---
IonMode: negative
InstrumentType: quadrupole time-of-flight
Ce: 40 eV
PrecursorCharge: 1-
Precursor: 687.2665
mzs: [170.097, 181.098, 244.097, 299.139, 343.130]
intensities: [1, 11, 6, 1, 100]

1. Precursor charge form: [2M-H]-
2. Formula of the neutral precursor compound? C18H20N2O5
3. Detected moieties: carboxylic acid, amide, benzene ring
4. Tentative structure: Cc1cc(C2(NC(=O)Cc3ccc(C(=O)O)cc3)CCOCC2)on1
